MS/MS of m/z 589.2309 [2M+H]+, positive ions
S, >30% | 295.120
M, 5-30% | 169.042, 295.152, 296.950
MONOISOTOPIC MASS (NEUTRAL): 294.1117
Deduce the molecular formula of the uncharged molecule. C16H14N4O2
For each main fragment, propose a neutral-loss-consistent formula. 295.120 C16H15N4O2+
What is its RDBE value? 12
Structure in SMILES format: Cc1cc(NC(=O)c2ccc3nccn3c2)ccc1C(N)=O
Instrument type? Bruker timsTOF Pro 2
Which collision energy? 40 eV
CCS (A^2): 229.4
